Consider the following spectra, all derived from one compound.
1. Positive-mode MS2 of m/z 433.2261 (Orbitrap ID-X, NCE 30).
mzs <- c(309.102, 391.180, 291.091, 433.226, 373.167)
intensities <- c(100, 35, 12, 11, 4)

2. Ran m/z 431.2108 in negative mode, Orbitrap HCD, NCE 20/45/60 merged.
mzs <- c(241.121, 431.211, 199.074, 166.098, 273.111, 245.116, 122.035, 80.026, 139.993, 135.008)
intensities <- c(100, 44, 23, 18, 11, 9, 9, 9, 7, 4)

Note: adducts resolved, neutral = 432.2188 from 433.2261 as [M+H]+; 432.2181 from 431.2108 as [M-H]-.
1. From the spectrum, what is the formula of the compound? C22H32N4O3S
2. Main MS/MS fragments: from the [M-H]- precursor, 199.074 C11H9N3O-; 166.098 C8H12N3O-; 122.035 C5H4N3O-
3. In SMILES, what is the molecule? CCN(C1CCCCC1)S(=O)(=O)c1ccc(C(=O)Nc2cc(C)nn2C(C)C)cc1
